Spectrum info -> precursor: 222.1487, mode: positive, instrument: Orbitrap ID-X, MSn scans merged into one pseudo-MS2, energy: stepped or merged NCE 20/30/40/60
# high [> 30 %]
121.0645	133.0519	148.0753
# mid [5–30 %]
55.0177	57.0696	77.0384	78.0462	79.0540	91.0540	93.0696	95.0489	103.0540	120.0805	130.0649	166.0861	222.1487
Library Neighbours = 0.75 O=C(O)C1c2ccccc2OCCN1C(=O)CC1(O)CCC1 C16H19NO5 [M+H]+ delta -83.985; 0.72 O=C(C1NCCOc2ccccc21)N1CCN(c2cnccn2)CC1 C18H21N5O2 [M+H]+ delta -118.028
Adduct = [M+H-H2O]+
Formula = C13H21NO3
Fragments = 166.0861 C9H12NO2+, 148.0753 C9H10NO+, 133.0519 C8H7NO+, 130.0649 C9H8N+, 121.0645 C8H9O+, 95.0489 C6H7O+, 91.0540 C7H7+, 77.0384 C6H5+
Neutral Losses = C4H8 (butene) to 166.0861
Smiles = CC(C)(C)NCC(O)c1ccc(O)c(CO)c1
Name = Salbutamol
